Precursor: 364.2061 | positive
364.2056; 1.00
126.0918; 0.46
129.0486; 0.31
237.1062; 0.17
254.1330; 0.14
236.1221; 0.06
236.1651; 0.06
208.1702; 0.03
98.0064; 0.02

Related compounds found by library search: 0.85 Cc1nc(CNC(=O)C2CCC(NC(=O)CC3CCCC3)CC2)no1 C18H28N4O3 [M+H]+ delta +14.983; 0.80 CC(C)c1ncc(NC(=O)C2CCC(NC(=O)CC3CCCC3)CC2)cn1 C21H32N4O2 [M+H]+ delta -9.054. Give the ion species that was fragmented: [M+H]+. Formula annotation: C19H29N3O2S. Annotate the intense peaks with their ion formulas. 237.1062 C12H17N2OS+, 129.0486 C5H9N2S+, 126.0918 C7H12NO+. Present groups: amide, thiazole. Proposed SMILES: N(C)(Cc1cscn1)C(=O)C1CCC(NC(=O)CC2CCCC2)CC1. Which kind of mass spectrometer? Bruker timsTOF Pro 2. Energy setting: 20 eV. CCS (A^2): 189.1.
